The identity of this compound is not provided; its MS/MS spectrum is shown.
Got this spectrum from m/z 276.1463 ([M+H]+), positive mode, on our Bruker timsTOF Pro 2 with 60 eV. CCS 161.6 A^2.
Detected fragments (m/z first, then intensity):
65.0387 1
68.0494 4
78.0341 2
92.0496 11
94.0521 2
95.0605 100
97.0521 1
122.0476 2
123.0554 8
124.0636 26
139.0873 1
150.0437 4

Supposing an [M+H]+ ion, M works out to 276.1463 - 1.0073 = 275.1390 Da.
Against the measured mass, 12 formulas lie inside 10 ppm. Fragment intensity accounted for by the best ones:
C10H18FN5O3 -1.3 ppm, 100%
C13H17N5O2 +2.9 ppm, 100%
C11H22N3O3P -3.1 ppm, 100%
C10H21N5O2S -9.3 ppm, 100%
Equal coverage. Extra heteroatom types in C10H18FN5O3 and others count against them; C13H17N5O2 stands (+2.9 ppm, RDBE 8).
Diagnostic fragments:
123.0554 C6H7N2O+, loss of C7H11N3O
95.0605 C5H7N2+, loss of C8H11N3O2
92.0496 C6H6N+, loss of C7H12N4O2
Structure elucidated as COc1ccc(C)nc1NC(=O)NCc1ccnn1C; its formula is C13H17N5O2.
